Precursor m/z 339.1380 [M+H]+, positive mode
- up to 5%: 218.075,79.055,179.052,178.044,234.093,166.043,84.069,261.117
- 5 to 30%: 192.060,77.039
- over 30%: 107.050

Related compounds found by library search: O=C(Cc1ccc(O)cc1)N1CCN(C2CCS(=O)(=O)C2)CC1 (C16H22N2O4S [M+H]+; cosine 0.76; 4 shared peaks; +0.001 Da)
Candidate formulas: C16H22N2O4S (+2.1 ppm), C11H20ClF5N4 (+3.1 ppm), C13H20F2N2O6 (+5.3 ppm), C20H14N6 (+8.1 ppm); 67 CHNOPSFCl formulas within 10 ppm
MolecularFormula: C16H22N2O4S
Assign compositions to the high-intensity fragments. 107.050 C7H7O+; 79.055 C6H7+; 77.039 C6H5+
Annotation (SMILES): O=C(C1CCS(=O)(=O)C1)N1CCN(Cc2cccc(O)c2)CC1
Instrument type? Bruker timsTOF Pro 2
Which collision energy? 40 eV
CCS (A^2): 170.0
